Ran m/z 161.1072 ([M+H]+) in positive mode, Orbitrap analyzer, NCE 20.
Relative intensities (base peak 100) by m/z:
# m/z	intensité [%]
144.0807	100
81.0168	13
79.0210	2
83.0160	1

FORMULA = C10H12N2
SMILES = NCCc1c[nH]c2ccccc12
NAME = tryptamine
